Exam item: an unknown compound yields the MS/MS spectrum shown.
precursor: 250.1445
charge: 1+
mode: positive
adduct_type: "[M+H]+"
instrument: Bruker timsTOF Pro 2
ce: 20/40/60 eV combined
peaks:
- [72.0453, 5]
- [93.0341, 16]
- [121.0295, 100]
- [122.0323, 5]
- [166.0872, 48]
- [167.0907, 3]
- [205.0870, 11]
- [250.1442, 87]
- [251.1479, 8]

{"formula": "C14H19NO3", "smiles": "CN(C)C(=O)c1ccc(OC2CCOCC2)cc1"}
